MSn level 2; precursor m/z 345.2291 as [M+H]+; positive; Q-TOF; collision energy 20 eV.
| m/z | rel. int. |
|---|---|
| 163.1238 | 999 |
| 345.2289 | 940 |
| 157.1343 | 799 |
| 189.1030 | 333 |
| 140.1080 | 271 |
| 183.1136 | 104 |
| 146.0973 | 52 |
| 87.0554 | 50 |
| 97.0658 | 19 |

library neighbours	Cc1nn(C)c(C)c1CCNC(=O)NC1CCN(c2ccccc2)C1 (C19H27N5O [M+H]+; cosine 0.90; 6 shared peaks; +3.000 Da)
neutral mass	344.2212
formula	C19H28N4O2
fragments	189.1030 C11H13N2O+, 183.1136 C9H15N2O2+, 163.1238 C10H15N2+, 157.1343 C8H17N2O+, 146.0973 C10H12N+, 140.1080 C8H14NO+, 87.0554 C3H7N2O+
rdbe	8
smiles	O=C(NCCNC(=O)C1CCCC1)NC1CCN(c2ccccc2)C1
name	N-(2-{[(1-phenylpyrrolidin-3-yl)carbamoyl]amino}ethyl)cyclopentanecarboxamide
